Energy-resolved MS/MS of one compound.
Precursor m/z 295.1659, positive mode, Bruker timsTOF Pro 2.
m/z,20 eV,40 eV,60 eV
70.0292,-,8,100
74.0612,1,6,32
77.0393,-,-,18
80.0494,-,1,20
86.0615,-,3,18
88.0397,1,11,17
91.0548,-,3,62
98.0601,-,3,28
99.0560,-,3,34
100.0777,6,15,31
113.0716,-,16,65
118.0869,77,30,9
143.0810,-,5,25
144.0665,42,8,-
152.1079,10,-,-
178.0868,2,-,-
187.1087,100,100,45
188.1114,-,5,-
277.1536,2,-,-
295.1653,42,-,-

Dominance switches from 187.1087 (C8H15N2O3+) to 70.0292 (C3H4NO+) across the collision energy range.
1. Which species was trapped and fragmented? [M+H]+
2. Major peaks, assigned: 187.1087 C8H15N2O3+, 144.0665 C6H10NO3+, 143.0810 C6H11N2O2+, 118.0869 C5H12NO2+, 113.0716 C5H9N2O+, 100.0777 C5H10NO+, 99.0560 C4H7N2O+, 98.0601 C5H8NO+
3. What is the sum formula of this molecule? C15H22N2O4
4. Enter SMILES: O=C(NCCOc1ccc(C)cc1)N1CCOC(CO)C1
